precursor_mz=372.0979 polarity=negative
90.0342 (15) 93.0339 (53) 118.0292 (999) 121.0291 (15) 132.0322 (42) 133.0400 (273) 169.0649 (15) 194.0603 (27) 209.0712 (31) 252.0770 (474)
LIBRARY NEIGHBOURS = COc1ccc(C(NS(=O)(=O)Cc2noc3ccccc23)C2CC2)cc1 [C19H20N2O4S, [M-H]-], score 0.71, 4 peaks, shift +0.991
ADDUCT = [M-H]-
FORMULA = C21H15N3O4
CLASS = Triazoles
GROUPS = carboxylic acid; phenol; benzene ring
SMILES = O=C(O)c1ccc(-n2nc(-c3ccccc3O)nc2-c2ccccc2O)cc1
NAME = Deferasirox
INSTRUMENT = Orbitrap ID-X
COLLISION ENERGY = NCE 60%
